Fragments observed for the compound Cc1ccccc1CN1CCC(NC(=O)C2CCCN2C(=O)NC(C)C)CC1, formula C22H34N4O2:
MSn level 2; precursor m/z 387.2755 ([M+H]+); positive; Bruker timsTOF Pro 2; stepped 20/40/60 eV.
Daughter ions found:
abundant: [387.277 [C22H35N4O2+] / 302.223 [C18H28N3O+] / 105.071 [C8H9+]]
less abundant: [205.171 [C13H21N2+] / 188.144 [C13H18N+] / 174.128 [C12H16N+] / 70.066 [C4H8N+]]
low abundance: [183.114 [C9H15N2O2+] / 155.119 [C8H15N2O+] / 103.055 [C8H7+] / 79.055 [C6H7+] / 77.039 [C6H5+]]
